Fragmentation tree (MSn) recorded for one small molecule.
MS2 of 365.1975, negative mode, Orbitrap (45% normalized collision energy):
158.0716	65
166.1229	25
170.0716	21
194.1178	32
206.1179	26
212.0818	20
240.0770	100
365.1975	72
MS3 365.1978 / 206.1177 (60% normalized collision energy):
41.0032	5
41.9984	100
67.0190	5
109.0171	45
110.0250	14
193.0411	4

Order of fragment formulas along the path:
C21H25N4O2-, minus C9H9N3 gives C12H16NO2-
{"adduct": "[M-H]-", "formula": "C21H26N4O2", "smiles": "CC1CCC(N2CC(C(=O)Nc3cn[nH]c3-c3ccccc3)CC2=O)CC1"}
